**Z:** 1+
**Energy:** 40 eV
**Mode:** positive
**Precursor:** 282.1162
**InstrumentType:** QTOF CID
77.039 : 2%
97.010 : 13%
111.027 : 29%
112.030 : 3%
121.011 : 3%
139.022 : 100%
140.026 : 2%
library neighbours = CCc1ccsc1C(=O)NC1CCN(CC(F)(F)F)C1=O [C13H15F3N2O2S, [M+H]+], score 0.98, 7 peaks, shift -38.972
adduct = [M+H]+
formula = C14H19NO3S
fragments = 139.022 C7H7OS+; 111.027 C6H7S+; 97.010 C5H5S+
smiles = CCc1ccsc1C(=O)N(CC(C)C(=O)O)C1CC1
